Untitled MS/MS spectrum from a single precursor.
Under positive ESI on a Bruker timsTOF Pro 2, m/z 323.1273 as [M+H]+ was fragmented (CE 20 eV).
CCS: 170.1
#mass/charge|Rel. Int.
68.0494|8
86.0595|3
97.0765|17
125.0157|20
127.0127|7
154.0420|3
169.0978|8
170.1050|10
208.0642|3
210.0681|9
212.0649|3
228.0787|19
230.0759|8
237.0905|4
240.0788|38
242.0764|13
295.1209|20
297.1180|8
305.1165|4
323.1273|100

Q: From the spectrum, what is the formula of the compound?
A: C15H19ClN4O2
Q: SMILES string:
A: O=C(O)CCCN(Cc1cn(C)nn1)Cc1ccccc1Cl
Q: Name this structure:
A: 4-{[(2-chlorophenyl)methyl][(1-methyl-1H-1,2,3-triazol-4-yl)methyl]amino}butanoic acid
